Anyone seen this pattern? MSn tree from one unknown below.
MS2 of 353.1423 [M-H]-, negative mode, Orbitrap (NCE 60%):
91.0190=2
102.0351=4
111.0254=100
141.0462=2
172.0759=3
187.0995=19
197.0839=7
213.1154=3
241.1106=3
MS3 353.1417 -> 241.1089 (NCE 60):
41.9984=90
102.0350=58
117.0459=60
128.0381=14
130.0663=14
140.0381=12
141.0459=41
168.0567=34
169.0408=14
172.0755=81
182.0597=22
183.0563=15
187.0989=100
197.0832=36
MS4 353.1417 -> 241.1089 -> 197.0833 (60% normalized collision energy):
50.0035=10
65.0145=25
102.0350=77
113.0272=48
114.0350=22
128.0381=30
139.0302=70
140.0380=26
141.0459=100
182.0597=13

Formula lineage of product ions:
C19H18FN4O2- -(C6H5FO)-> C13H13N4O- -(C2H4O)-> C11H9N4-
formula	C19H19FN4O2
smiles	C(=O)(Nc1ccccc1-c1n[nH]c(CC)n1)C(C)Oc1ccccc1F
